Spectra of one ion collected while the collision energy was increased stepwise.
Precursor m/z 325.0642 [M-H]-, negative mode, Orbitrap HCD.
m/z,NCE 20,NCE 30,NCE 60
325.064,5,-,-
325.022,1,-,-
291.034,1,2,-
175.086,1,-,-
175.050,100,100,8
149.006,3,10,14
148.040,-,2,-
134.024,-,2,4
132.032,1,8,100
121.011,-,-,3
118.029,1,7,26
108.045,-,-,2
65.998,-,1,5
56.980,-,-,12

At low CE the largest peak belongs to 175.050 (C9H7N2O2-); by high CE, 132.032 (C7H4N2O-) is largest.
What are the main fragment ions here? 175.050 C9H7N2O2-, 149.006 C8H5OS-, 132.032 C7H4N2O-, 118.029 C7H4NO-
Which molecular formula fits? C17H14N2O3S
2D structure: OC(CNc1nc2ccccc2o1)c1ccc(-c2ccco2)s1
